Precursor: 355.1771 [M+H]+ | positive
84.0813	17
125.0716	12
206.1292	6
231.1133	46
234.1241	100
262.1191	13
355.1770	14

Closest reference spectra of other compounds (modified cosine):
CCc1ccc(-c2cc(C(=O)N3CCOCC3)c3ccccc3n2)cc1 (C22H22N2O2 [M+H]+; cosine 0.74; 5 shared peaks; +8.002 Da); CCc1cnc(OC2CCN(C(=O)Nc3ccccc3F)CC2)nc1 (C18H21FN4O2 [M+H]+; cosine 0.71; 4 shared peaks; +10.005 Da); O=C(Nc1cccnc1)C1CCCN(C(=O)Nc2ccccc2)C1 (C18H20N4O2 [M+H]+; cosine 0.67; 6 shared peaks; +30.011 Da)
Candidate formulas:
C19H22N4O3 (+1.8 ppm), C10H27N8O2PS (-4.8 ppm), C14H28FN2O5P (-6.1 ppm); 53 CHNOPSFCl formulas within 10 ppm
What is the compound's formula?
C19H22N4O3
Major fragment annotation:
262.1191 C13H16N3O3+, 234.1241 C12H16N3O2+, 231.1133 C13H15N2O2+, 125.0716 C6H9N2O+, 84.0813 C5H10N+
What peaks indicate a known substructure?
84.0813 = tetrahydropyridinium (piperidine type)
Can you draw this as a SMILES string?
O=C(Nc1ccccc1)C(=O)N1CCCCC1c1nnc(C2CCC2)o1
Compound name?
2-[2-(5-cyclobutyl-1,3,4-oxadiazol-2-yl)piperidin-1-yl]-2-oxo-N-phenylacetamide
Instrument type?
Bruker timsTOF Pro 2
Energy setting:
20 eV
CCS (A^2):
266.3
